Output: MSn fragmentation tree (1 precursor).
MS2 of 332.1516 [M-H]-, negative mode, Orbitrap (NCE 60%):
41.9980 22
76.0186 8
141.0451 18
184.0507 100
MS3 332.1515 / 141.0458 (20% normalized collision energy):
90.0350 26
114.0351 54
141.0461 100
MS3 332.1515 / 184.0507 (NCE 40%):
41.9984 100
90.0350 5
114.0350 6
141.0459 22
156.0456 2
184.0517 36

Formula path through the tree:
C19H18N5O-, minus C10H13N3O gives C9H5N2-
C19H18N5O-, minus C9H12N2 gives C10H6N3O-
State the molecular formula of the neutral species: C19H19N5O. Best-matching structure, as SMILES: O=C(Nc1cccc(-c2ccn[nH]2)c1)c1ccc(N2CCCC2)nc1.
